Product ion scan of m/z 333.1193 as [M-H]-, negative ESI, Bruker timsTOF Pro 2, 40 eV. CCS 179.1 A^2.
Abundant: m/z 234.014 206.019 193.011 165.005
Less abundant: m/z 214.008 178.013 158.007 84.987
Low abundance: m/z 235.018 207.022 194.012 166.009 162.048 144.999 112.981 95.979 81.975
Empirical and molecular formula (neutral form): C16H19FN4OS. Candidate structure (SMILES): O=C(CSc1nnc(-c2ccccc2F)[nH]1)N1CCCCCC1.
